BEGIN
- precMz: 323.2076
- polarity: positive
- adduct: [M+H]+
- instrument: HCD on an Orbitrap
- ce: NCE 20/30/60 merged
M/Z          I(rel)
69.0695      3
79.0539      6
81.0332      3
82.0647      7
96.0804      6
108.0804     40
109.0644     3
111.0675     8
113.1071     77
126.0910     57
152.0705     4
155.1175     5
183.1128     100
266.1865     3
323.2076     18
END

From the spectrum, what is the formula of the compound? C16H26N4O3
Which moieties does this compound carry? lactam, secondary amine
Can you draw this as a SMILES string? CC(C)CCc1noc(CNC2C(=O)NCC23CCOCC3)n1
